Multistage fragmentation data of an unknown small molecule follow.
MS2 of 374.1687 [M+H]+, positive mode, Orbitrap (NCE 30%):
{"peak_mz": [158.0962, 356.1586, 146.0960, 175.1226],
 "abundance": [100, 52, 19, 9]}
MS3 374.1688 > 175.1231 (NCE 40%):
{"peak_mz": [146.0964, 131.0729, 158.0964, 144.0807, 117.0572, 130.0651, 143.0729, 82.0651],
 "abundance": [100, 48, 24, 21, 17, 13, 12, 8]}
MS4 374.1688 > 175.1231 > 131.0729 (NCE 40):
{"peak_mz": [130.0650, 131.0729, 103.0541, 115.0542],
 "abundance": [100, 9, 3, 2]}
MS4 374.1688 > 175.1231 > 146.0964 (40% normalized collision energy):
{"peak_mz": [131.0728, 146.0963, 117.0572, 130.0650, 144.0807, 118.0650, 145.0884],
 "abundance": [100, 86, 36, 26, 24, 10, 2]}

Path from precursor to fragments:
C17H23F3N3O3+ -(C6H8F3NO3)-> C11H15N2+ -(C2H6N)-> C9H9N+
C17H23F3N3O3+ -(C6H8F3NO3)-> C11H15N2+ -(CH3N)-> C10H12N+
1. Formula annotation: C17H22F3N3O3
2. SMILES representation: FC(F)(F)C(=O)NC(C)(C)C(=O)N1CCC(O)(Cc2ccccn2)CC1
